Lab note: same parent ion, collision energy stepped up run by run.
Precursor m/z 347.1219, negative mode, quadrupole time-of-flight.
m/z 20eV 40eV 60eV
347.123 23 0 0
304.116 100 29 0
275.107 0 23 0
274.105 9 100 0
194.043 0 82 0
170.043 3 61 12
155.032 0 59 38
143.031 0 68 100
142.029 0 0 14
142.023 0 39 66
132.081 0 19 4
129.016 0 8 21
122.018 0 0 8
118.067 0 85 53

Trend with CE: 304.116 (C17H16F2NO2-) dominant early, 143.031 (C7H5F2O-) dominant late.
State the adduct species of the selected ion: [M-H]-. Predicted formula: C18H18F2N2O3. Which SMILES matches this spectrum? N(C(=O)NC(CO)Cc1ccccc1)C1COc2cc(F)cc(F)c21.
